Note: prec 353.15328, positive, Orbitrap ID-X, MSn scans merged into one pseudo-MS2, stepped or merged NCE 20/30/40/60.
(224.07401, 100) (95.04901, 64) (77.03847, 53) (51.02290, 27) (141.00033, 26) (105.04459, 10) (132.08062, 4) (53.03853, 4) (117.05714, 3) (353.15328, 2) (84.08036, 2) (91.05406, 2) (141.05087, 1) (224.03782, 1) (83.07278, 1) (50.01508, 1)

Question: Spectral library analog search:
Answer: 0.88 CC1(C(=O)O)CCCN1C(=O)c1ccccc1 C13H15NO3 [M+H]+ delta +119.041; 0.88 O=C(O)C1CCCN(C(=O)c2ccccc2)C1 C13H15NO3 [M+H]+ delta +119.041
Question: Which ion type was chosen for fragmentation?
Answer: [M+H]+
Question: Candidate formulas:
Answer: C17H21F5O2 (-0.5 ppm), C17H24N2O4S (+0.9 ppm), C10H24N8O2S2 (-1.0 ppm), C11H25N6O3PS (+3.9 ppm); 36 CHNOPSFCl formulas within 5 ppm
Question: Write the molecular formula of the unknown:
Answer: C17H24N2O4S
Question: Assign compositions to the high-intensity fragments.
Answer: 224.07401 C11H14NO2S+, 141.00033 C6H5O2S+, 132.08062 C9H10N+, 105.04459 C6H5N2+, 95.04901 C6H7O+, 77.03847 C6H5+, 53.03853 C4H5+, 51.02290 C4H3+
Question: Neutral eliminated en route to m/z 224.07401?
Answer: C6H11NO2
Question: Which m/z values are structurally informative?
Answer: 77.03847 = phenyl
Question: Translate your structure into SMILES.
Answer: O=C(NCC1CCCO1)C1CCCCN1S(=O)(=O)c1ccccc1
